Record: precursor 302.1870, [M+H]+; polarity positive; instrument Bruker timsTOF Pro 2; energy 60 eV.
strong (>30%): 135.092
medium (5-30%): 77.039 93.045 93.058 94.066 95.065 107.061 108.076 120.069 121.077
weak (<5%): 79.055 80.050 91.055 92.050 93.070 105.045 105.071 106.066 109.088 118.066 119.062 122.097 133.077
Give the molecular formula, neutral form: C17H23N3O2
Putative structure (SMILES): Cn1cc2c(n1)CCCC2C(=O)N1CC2CC3CC2C1C3O
Proper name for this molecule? 4-(2-methyl-4,5,6,7-tetrahydro-2H-indazole-4-carbonyl)-4-azatricyclo[4.2.1.0,3,7]nonan-2-ol
